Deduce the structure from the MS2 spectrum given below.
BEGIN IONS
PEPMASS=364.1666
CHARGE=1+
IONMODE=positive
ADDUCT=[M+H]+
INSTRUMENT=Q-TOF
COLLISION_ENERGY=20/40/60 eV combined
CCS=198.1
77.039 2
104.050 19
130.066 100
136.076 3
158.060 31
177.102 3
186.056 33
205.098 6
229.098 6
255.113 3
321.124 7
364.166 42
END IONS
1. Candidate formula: C21H21N3O3
2. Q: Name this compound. 4-[4-(4-methyl-2-phenyl-1,3-oxazole-5-carbonyl)piperazin-1-yl]phenol
3. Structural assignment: Cc1nc(-c2ccccc2)oc1C(=O)N1CCN(c2ccc(O)cc2)CC1
